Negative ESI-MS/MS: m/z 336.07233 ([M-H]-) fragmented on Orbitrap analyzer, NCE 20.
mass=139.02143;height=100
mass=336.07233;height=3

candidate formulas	C15H14F2N3O2P (+1.3 ppm), C16H19NO3S2 (-3.1 ppm), C10H18F3NO6S (-3.2 ppm), C10H15F4NO7 (+3.4 ppm); 41 CHNOPSFCl formulas within 5 ppm
formula	C16H19NO3S2
smiles	CC(=O)c1ccc(CCNS(=O)(=O)Cc2cccc(C)c2)s1
